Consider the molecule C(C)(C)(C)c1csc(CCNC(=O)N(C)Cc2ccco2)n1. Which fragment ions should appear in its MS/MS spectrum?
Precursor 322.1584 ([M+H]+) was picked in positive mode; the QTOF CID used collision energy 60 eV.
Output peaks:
mz = np.array([81.0336, 112.0220, 138.0378, 140.0535, 152.0535, 153.0612, 155.0769, 168.0849])
abundance = np.array([53, 12, 21, 23, 82, 100, 35, 81])
